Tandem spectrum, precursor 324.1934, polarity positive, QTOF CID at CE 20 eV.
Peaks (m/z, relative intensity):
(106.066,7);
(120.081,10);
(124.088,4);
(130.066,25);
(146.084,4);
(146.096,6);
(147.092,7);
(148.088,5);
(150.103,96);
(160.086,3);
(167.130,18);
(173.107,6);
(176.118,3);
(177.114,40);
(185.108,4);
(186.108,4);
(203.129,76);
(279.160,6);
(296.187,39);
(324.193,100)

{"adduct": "[M+H]+", "fragments": "203.129 C11H15N4+, 177.114 C9H13N4+, 167.130 C8H15N4+, 150.103 C8H12N3+, 148.088 C8H10N3+, 124.088 C6H10N3+", "formula": "C17H21N7", "rdbe": "11", "groups": "secondary amine, benzene ring", "smiles": "CCc1nc2n(n1)CC(NCc1cn(-c3ccccc3)nn1)CC2", "name": "2-ethyl-N-[(1-phenyl-1H-1,2,3-triazol-4-yl)methyl]-5H,6H,7H,8H-[1,2,4]triazolo[1,5-a]pyridin-6-amine"}
